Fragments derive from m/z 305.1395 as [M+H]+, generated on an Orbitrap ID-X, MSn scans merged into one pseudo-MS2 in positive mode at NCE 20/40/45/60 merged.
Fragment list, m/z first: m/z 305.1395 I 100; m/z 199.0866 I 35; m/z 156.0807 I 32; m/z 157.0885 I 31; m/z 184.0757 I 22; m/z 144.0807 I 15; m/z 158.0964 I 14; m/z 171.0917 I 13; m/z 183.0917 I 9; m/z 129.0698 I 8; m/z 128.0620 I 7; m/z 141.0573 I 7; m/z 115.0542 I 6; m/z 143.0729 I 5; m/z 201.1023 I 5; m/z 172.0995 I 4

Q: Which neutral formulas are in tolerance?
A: C10H17F5N4O (-0.1 ppm), C18H16N4O (-0.6 ppm), C12H23F3O3S (+0.7 ppm), C11H13FN10 (+4.5 ppm); 19 CHNOPSFCl formulas within 5 ppm
Q: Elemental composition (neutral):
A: C18H16N4O
Q: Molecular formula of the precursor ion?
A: C18H17N4O+
Q: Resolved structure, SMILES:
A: c1(C(=O)NN=Cc2cccnc2)cc2cc(C)ccc2nc1C
